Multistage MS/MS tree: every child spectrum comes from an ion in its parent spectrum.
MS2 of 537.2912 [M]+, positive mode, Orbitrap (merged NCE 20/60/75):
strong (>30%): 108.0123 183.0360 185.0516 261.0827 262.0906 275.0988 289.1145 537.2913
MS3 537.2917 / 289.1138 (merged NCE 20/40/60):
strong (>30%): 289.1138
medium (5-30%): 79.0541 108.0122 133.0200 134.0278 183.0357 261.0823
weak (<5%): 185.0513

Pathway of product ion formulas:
C36H42O2P+, minus C16H24O2 gives C20H18P+
What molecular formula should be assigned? C36H42O2P+. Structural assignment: CC1=C(C)C(=O)C(CCCCCCCCCC[P+](c2ccccc2)(c2ccccc2)c2ccccc2)=CC1=O. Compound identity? SKQ-1 ion.
